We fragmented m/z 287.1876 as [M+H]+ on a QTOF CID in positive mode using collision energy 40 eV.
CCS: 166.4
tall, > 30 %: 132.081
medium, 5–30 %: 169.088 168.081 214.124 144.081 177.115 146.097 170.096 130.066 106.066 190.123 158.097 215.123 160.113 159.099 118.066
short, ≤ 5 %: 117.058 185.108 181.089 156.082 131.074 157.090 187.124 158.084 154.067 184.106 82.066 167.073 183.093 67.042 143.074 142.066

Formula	C16H22N4O
Groups	alcohol; aniline nitrogen; benzene ring
Smiles	CCn1cc(CN2CCC(CCO)c3ccccc32)nn1
